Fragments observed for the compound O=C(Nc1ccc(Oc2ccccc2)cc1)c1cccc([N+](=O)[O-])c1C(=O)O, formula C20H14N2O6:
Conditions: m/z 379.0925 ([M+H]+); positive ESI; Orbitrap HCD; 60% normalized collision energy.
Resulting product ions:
[76.030, 25] [C6H4+]  [80.049, 39] [C5H6N+]  [92.025, 28] [C6H4O+]  [93.057, 189] [C6H7N+]  [104.025, 175] [C7H4O+]  [108.044, 848] [C6H6NO+]  [109.052, 40] [C6H7NO+]  [136.015, 32] [C7H4O3+]  [141.070, 23] [C11H9+]  [148.015, 46] [C8H4O3+]  [150.018, 55] [C7H4NO3+]  [156.081, 89] [C11H10N+]  [157.088, 76] [C11H11N+]  [166.065, 21] [C12H8N+]  [185.084, 999] [C12H11NO+]  [186.091, 52] [C12H12NO+]  [194.008, 92] [C8H4NO5+]  [210.055, 26] [C13H8NO2+]
